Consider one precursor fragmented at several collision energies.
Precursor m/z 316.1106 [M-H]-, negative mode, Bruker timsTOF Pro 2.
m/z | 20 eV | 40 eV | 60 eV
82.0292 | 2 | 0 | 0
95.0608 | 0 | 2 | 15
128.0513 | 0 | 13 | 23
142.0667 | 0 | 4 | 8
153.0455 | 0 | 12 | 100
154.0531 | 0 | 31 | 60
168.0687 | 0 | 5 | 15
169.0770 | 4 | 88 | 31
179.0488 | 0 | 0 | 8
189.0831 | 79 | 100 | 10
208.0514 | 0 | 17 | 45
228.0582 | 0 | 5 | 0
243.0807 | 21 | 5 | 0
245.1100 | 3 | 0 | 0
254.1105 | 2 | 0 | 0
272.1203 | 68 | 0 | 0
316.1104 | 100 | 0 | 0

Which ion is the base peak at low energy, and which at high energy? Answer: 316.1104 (C16H15FN3O3-) and 153.0455 (C10H5N2-), respectively.
1. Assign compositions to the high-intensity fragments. 272.1203 C15H15FN3O-; 189.0831 C11H10FN2-; 169.0770 C11H9N2-; 153.0455 C10H5N2-; 95.0608 C5H7N2-
2. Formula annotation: C16H16FN3O3
3. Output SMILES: Cc1cc(C)n(-c2ccc(C(=O)NC3(C(=O)O)CC3)cc2F)n1
4. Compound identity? 1-[4-(3,5-dimethyl-1H-pyrazol-1-yl)-3-fluorobenzamido]cyclopropane-1-carboxylic acid
